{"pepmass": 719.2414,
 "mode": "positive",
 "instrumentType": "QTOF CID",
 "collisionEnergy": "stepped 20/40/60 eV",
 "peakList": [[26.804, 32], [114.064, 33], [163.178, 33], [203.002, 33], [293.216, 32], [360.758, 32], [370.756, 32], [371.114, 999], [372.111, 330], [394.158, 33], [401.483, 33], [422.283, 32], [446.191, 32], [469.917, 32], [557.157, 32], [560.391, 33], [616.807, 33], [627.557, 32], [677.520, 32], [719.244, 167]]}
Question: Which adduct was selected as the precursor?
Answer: [2M+Na]+
Question: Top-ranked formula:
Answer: C16H20N4O3S
Question: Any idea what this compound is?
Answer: methyl 2-({[4-methyl-5-(morpholin-4-yl)-4H-1,2,4-triazol-3-yl]sulfanyl}methyl)benzoate
Question: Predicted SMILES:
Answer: COC(=O)c1ccccc1CSc1nnc(N2CCOCC2)n1C
